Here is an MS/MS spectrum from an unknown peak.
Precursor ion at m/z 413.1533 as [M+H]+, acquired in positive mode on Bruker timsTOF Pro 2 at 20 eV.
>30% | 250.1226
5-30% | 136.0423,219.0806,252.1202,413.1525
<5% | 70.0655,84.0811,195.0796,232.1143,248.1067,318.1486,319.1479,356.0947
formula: C14H28N4O6S2
smiles: O=S(C)(=O)NC(C)(C)C(=O)N(C)C1CC(NC(=O)C(C)NS(C)(=O)=O)C1
